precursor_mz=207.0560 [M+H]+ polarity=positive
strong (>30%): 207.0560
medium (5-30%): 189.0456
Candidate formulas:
C7H11ClF4 (+0.9 ppm), C5H8ClFN6 (+2.1 ppm), C10H7FN2O2 (-2.1 ppm), C13H6N2O (+3.4 ppm), C11H11O2P (-4.6 ppm)
Best-fit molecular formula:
C10H7FN2O2
What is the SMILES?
c1(C(=O)O)cc(-c2ccccc2F)n[nH]1
Which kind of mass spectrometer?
Orbitrap ID-X
CE:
20% (normalized)
